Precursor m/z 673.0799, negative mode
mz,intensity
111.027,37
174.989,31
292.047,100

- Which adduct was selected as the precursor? [2M-H]-
- Neutral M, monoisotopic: 337.0442
- Elemental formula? C15H15NO4S2
- Does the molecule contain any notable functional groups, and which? carboxylic acid; aniline nitrogen; sulfonamide; benzene ring; thiophene
- In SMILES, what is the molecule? CCc1ccc(S(=O)(=O)N2CC(C(=O)O)c3ccccc32)s1
- Any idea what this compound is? 1-[(5-ethylthiophen-2-yl)sulfonyl]-2,3-dihydro-1H-indole-3-carboxylic acid
- Instrument: Bruker timsTOF Pro 2
- Energy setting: 60 eV
- Collision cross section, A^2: 231.1
